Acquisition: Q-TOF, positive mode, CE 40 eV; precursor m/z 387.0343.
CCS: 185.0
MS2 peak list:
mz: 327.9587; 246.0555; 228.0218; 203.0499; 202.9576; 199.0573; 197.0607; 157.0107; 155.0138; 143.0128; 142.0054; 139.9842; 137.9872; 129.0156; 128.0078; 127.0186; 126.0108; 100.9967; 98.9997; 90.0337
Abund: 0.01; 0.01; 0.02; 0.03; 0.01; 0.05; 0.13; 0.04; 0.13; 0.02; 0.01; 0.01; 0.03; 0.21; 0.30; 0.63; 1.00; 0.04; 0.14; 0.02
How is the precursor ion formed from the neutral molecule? [M+H]+. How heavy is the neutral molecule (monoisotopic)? 386.0259. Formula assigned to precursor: C16H17Cl2N2O3S+. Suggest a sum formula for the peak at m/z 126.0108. C6H5ClN+. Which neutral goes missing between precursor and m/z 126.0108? C10H12ClNO3S. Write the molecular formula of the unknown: C16H16Cl2N2O3S. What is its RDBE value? 9. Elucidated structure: c1cc(C(=O)NC(C)C)cc(S(=O)(=O)Nc2ccc(Cl)cc2)c1Cl.
